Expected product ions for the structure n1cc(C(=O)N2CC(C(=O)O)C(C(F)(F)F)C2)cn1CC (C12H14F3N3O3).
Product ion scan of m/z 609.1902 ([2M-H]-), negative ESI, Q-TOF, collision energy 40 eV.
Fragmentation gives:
**MAJOR [above 30% of base peak]** 304.092 [C12H13F3N3O3-]
**MODERATE [5-30%]** 120.057	140.063	284.085 [C12H12F2N3O3-]
**MINOR [below 5%]** 92.026 [C4H2N3-]	122.026	133.010	150.068
